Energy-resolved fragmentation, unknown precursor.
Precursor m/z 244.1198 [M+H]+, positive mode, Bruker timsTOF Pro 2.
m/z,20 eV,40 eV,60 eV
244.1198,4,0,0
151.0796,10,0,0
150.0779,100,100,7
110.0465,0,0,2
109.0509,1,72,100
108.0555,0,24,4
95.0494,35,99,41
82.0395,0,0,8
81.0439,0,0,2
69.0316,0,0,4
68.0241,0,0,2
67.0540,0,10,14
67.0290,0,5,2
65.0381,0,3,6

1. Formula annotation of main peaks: 150.0779 C6H8N5+, 95.0494 C6H7O+, 67.0540 C5H7+
2. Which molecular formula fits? C12H13N5O
3. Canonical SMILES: Cc1cc(NC(C)c2ccco2)n2ncnc2n1
4. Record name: N-[1-(furan-2-yl)ethyl]-5-methyl-[1,2,4]triazolo[1,5-a]pyrimidin-7-amine
